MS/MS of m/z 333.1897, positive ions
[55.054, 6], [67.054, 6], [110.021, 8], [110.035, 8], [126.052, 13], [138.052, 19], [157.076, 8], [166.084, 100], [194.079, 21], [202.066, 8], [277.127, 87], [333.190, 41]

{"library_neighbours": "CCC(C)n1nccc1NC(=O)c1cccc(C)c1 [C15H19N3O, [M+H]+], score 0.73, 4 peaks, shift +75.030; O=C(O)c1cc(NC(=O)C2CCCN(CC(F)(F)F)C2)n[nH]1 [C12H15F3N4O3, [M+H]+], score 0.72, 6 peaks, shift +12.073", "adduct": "[M+H]+", "formula": "C15H23F3N4O", "fragments": "277.127 C11H16F3N4O+, 194.079 C8H11F3NO+, 166.084 C7H11F3N+", "neutral_losses": "C4H8 (butene) to 277.127", "groups": "amide, tertiary amine, piperidine, pyrazole, trifluoromethyl", "smiles": "C1C(C(=O)Nc2cnn(C(C)(C)C)c2)CCCN1CC(F)(F)F", "instrument": "Orbitrap ID-X", "collision_energy": "NCE 20/30/60 merged"}
